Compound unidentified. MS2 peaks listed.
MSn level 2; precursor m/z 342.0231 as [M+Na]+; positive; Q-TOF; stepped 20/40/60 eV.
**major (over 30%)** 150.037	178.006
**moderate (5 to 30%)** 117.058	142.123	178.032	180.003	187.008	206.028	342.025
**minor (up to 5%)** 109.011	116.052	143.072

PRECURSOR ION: C15H13NNaO3S2+
FORMULA: C15H13NO3S2
RDBE: 10
GROUPS: methoxy; benzene ring; thiophene
NAME: 2-[(2-methoxybenzenesulfinyl)methyl]-5-(thiophen-2-yl)-1,3-oxazole
SMILES: COc1ccccc1S(=O)Cc1ncc(-c2cccs2)o1
